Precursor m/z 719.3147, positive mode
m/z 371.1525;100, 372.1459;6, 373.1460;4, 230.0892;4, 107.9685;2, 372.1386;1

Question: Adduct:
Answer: [2M+Na]+
Question: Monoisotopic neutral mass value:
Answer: 348.1620
Question: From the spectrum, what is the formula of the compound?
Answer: C17H24N4O2S
Question: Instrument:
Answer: Bruker timsTOF Pro 2
Question: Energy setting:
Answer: 60 eV
Question: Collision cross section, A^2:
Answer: 271.4
